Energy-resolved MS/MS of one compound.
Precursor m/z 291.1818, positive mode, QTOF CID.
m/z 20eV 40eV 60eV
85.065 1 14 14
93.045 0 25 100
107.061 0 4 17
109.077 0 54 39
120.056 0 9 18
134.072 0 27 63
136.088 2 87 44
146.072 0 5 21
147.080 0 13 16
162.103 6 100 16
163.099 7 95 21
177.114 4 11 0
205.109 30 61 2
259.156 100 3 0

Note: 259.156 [C14H19N4O+] is the top peak at low CE, replaced by 93.045 [C5H5N2+] once the energy is high.
Which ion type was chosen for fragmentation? [M+H]+. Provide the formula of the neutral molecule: C15H22N4O2. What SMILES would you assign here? COC(C(=O)N1CCN(c2nccnc2C)CC1)C1CC1.
